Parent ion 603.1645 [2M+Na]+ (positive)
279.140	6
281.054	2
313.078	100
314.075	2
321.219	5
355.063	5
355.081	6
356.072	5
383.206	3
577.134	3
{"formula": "C12H13F3N2O3", "precursor_ion": "C24H26F6N4NaO6+", "rdbe": "6", "instrument": "Bruker timsTOF Pro 2", "collision_energy": "20 eV", "ccs": "232.5"}
